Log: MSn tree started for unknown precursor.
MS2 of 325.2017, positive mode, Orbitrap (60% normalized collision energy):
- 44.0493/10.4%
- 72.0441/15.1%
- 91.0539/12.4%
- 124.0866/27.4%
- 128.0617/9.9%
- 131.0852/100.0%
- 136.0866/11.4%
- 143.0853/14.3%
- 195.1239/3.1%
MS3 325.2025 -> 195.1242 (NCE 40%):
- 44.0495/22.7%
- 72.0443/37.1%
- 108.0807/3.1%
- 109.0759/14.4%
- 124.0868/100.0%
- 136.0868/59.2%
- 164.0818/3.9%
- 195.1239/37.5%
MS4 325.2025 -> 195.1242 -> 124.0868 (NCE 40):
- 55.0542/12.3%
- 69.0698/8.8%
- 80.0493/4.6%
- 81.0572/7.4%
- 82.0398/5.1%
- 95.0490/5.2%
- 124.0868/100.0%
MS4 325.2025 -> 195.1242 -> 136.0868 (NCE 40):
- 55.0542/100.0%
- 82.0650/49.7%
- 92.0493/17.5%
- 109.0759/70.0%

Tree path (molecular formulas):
C19H25N4O+ -(C10H10)-> C9H15N4O+ -(C3H5NO)-> C6H10N3+
C19H25N4O+ -(C10H10)-> C9H15N4O+ -(C2H5NO)-> C7H10N3+
{"adduct": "[M+H]+", "formula": "C19H24N4O", "smiles": "CN(C(=O)Cn1nnc2c1CCCC2)C1CCCc2ccccc21"}
